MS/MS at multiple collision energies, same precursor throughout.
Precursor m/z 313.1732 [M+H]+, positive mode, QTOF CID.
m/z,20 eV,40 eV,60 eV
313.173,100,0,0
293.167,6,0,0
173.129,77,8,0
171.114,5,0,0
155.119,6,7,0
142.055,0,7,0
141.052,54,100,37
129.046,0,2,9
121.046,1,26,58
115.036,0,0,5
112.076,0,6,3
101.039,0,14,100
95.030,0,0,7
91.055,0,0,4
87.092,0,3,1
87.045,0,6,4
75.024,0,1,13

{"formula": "C16H22F2N2O2", "smiles": "CC(c1ccc(F)cc1F)N1CCN(CCCC(=O)O)CC1"}
